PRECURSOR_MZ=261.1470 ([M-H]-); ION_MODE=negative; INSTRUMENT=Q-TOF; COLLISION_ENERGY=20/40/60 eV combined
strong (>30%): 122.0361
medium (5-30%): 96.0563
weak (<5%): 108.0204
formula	C12H18N6O
smiles	Cc1cn[nH]c1NC(=O)Nc1cnn(CC(C)C)c1
name	1-(4-methyl-1H-pyrazol-5-yl)-3-[1-(2-methylpropyl)-1H-pyrazol-4-yl]urea
